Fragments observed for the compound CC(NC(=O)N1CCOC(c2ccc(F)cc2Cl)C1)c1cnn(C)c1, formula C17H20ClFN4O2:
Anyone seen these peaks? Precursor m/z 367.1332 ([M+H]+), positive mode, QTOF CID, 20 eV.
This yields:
DOMINANT [> 30 %] | 109.076 [C6H9N2+] 367.134 [C17H21ClFN4O2+]
INTERMEDIATE [5–30 %] | 83.061 [C4H7N2+] 152.082 216.059 [C10H12ClFNO+] 242.038 [C11H10ClFNO2+] 259.065 [C11H13ClFN2O2+] 285.081 [C13H15ClFN2O2+]
MINOR [≤ 5 %] | 72.045 [C3H6NO+]
